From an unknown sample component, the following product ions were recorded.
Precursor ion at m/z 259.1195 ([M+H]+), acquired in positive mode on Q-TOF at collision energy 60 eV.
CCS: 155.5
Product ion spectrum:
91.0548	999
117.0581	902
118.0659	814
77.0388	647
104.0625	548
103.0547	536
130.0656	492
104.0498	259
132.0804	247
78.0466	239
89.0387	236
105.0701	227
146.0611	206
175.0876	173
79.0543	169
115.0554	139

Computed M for [M+H]+: 259.1195 - 1.0073 = 258.1122
Mass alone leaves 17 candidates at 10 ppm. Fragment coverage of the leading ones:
C13H14N4O2 +2.1 ppm, 100%
C10H15FN4O3 -2.3 ppm, 87%
C11H19N2O3P -4.3 ppm, 85%
C8H15ClN8 +5.4 ppm, 87%
The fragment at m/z 130.0656 argues against C8H15ClN8, since only C13H14N4O2 gives a fit, namely C9H8N+.
Since C13H14N4O2 explains more fragment intensity than any rival, it was chosen (+2.1 ppm, RDBE 9).
Interpreting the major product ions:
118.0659 C8H8N+, loss of C5H7N3O2
117.0581 C8H7N+, loss of C5H8N3O2
104.0625 C8H8+, loss of C5H7N4O2
91.0548 C7H7+, loss of C6H8N4O2; benzyl/tropylium
77.0388 C6H5+, loss of C7H10N4O2; phenyl
Structure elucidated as Cc1noc(CNc2ccc3c(c2)C(=O)NCC3)n1; its formula is C13H14N4O2.
